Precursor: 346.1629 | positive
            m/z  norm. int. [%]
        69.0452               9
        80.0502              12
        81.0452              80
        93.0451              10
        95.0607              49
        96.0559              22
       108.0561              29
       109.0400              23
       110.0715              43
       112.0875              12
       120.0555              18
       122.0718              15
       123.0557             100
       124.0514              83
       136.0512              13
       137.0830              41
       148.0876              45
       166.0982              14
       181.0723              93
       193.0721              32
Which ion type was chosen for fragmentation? [M+H]+. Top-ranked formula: C15H19N7O3. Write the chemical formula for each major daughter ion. 181.0723 C7H9N4O2+, 124.0514 C5H6N3O+, 123.0557 C6H7N2O+, 95.0607 C5H7N2+, 81.0452 C4H5N2+. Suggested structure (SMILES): Cc1nn(C)cc1NC(=O)CCn1cnc2c1c(=O)n(C)c(=O)n2C. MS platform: Bruker timsTOF Pro 2. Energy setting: 60 eV. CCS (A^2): 184.3.
